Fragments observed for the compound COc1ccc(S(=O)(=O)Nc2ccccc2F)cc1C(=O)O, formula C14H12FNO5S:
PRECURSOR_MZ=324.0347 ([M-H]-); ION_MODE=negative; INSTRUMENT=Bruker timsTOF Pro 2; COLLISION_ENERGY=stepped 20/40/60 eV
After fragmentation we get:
{"mz_values": [76.031, 109.033, 110.041, 139.994, 172.995, 174.003, 250.035, 280.045], "intensity_values": [0.124, 0.106, 1.000, 0.826, 0.138, 0.088, 0.890, 0.132], "annotation": ["C6H4-", "", "C6H5FN-", "C6H4O2S-", "C6H4FNO2S-", "C6H5FNO2S-", "C12H9FNO2S-", "C13H11FNO3S-"]}
